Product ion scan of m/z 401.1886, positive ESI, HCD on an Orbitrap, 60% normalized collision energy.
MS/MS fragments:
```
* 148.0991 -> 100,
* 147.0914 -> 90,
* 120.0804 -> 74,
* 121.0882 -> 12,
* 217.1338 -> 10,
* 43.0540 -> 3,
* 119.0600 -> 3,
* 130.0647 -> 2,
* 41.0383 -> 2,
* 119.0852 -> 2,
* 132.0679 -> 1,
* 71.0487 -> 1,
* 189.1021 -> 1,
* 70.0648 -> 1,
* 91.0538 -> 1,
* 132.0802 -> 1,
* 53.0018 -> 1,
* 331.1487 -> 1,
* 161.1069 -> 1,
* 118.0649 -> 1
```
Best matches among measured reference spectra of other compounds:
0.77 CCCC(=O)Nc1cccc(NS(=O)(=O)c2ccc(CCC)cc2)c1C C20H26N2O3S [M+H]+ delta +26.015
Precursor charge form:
[M+H]+
Molecular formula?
C22H28N2O3S
What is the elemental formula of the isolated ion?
C22H29N2O3S+
Write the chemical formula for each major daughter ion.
217.1338 C13H17N2O+; 148.0991 C9H12N2+; 147.0914 C9H11N2+; 121.0882 C8H11N+; 120.0804 C8H10N+; 43.0540 C3H7+
Functional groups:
amide, aniline nitrogen, sulfonamide, benzene ring
In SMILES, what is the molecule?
Cc1cc(C)c(S(=O)(=O)Nc2ccc3c(c2)N(C(=O)C(C)C)CCC3)cc1C
